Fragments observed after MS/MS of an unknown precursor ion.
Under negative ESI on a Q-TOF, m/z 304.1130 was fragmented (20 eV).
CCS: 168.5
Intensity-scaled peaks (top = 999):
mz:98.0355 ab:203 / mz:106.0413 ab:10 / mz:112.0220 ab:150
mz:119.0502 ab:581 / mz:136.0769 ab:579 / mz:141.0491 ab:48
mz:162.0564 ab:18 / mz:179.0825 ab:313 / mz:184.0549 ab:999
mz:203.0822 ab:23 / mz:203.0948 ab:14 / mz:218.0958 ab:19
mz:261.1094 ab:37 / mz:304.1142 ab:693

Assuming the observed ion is [M-H]-, M is 304.1130 + 1.0073 = 305.1203 Da.
How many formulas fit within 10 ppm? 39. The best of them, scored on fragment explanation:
C15H19N3O2S +1.6 ppm, 100%
C10H20ClN7S +4.4 ppm, 99%
C12H17F2N3O4 +5.1 ppm, 99%
C8H16FN9OS +6.6 ppm, 100%
C15H16FN3O3 +8.9 ppm, 99%
Coverage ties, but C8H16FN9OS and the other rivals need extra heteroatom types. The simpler C15H19N3O2S is right (+1.6 ppm; RDBE 8).
Main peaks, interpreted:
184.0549 C7H10N3OS-, loss of C8H8O
179.0825 C9H11N2O2-, loss of C6H7NS
136.0769 C8H10NO-, loss of C7H8N2OS
119.0502 C8H7O-, loss of C7H11N3OS
112.0220 C5H6NS-, loss of C10H12N2O2
Fragment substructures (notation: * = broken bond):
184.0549 *NC(=O)NCc1ncc(CC)s1
179.0825 *NC(=O)NCCc1ccc(O)cc1
136.0769 *NCCc1ccc(O)cc1
119.0502 *CCc1ccc(O)cc1
Pretty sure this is CCc1cnc(CNC(=O)NCCc2ccc(O)cc2)s1 - formula checks out as C15H19N3O2S.
